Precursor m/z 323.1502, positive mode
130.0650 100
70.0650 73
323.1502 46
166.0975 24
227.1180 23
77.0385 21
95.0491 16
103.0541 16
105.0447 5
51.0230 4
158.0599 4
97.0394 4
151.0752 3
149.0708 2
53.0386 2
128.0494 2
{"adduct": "[M+H]+", "candidate_formulas": "C18H18N4O2 (-0.2 ppm), C9H20FN8O2P (-0.5 ppm), C18H26OS2 (+1.3 ppm), C10H22N6O4S (+1.9 ppm); 21 CHNOPSFCl formulas within 5 ppm", "formula": "C18H18N4O2", "fragments": "227.1180 C14H15N2O+, 166.0975 C8H12N3O+, 130.0650 C9H8N+, 77.0385 C6H5+, 70.0650 C4H8N+", "diagnostic_ions": "130.0650 = indolylmethyl (quinolinium); 77.0385 = phenyl; 70.0650 = pyrrolinium (proline/pyrrolidine immonium)", "groups": "amide; benzene ring; indole; pyrrolidine", "smiles": "O=C(Cc1c[nH]c2ccccc12)N1CCC(Oc2cnccn2)C1", "instrument": "Orbitrap ID-X, MSn scans merged into one pseudo-MS2", "collision_energy": "NCE 20/30/40/60 merged"}
